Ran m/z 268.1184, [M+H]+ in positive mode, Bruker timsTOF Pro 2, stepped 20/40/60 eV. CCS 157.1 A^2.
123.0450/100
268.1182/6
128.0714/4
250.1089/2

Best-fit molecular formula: C13H17NO5. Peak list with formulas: 128.0714 C6H10NO2+, 123.0450 C7H7O2+. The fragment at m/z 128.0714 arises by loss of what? C7H8O3. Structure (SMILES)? Cc1cc(C)c(C(=O)N2CCOC(CC(=O)O)C2)o1. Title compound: 2-[4-(3,5-dimethylfuran-2-carbonyl)morpholin-2-yl]acetic acid.
